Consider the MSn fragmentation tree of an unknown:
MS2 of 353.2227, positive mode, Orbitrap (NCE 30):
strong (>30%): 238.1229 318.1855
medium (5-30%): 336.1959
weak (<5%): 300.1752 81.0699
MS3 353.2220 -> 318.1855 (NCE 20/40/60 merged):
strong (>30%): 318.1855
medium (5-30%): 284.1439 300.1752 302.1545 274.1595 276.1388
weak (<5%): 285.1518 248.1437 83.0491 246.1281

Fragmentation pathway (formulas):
C22H29N2O2+ -(H5NO)-> C22H24NO+
Adduct: [M+H]+. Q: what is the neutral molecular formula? C22H28N2O2. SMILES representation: c1cc(C(C)C)ccc1-c1ccc(NC2CCC(O)CC2)c(C(N)=O)c1. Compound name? Grp94 Inhibitor-1.
